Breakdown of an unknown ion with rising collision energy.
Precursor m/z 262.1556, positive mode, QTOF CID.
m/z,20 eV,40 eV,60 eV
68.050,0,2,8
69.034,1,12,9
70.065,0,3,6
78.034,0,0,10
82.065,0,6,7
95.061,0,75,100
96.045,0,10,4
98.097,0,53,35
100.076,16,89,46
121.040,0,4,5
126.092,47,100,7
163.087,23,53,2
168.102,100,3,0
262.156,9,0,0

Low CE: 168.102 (C9H14NO2+) most intense. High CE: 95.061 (C5H7N2+) most intense.
{"adduct": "[M+H]+", "fragments": "168.102 C9H14NO2+; 163.087 C9H11N2O+; 126.092 C7H12NO+; 100.076 C5H10NO+; 98.097 C6H12N+; 96.045 C5H6NO+; 95.061 C5H7N2+; 69.034 C4H5O+", "formula": "C14H19N3O2", "smiles": "C1CCC(=O)N(C(C)CC(=O)Nc2cccnc2)C1"}
